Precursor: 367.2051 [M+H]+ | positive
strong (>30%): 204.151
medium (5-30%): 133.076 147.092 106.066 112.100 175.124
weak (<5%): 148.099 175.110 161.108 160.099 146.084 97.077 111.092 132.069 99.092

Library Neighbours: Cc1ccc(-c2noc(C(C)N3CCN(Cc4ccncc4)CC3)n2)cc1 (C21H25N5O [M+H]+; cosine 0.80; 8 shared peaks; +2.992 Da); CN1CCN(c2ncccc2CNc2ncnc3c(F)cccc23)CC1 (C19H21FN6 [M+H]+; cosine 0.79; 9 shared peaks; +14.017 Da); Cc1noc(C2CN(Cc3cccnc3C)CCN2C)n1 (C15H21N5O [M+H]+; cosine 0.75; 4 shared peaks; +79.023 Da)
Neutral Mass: 366.1968
Formula: C20H23FN6
Groups: tertiary amine, benzene ring, pyridine, piperazine, pyrimidine, aryl fluoride
Smiles: CCN1CCN(c2ccc(CNc3ncnc4c(F)cccc34)cn2)CC1
Instrument: Bruker timsTOF Pro 2
Collision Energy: 20/40/60 eV combined
Ccs: 199.2
